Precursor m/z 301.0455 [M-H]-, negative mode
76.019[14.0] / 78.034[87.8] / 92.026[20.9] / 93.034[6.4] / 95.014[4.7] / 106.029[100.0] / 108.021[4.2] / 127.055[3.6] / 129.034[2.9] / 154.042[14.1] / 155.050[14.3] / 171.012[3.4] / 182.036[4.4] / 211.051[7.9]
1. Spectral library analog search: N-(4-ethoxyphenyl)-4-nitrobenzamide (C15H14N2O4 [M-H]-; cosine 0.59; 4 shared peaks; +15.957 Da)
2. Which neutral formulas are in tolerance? C9H17Cl2FN4S (-2.4 ppm), C7H15FN4O4S2 (+3.0 ppm), C14H10N2O6 (-3.7 ppm), C12H9F3N2O4 (+4.4 ppm); 29 CHNOPSFCl formulas within 5 ppm
3. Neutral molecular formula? C14H10N2O6
4. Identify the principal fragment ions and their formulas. 211.051 C12H7N2O2-, 108.021 C6H4O2-, 106.029 C6H4NO-, 93.034 C6H5O-, 92.026 C6H4O-
5. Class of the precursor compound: Organoheterocyclic compounds > Azobenzenes
6. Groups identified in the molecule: carboxylic acid; phenol; benzene ring
7. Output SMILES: O=C(O)c1cc(N=Nc2ccc(O)c(C(=O)O)c2)ccc1O
8. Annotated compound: Olsalazine
9. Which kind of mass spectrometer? Orbitrap ID-X
10. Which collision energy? NCE 60
